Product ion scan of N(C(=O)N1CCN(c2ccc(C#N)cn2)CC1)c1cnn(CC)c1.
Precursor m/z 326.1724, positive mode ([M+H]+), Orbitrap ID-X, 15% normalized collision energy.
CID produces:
{138.0661   11, 146.0712   5, 189.1134   100, 215.0928   16, 326.1720   12}
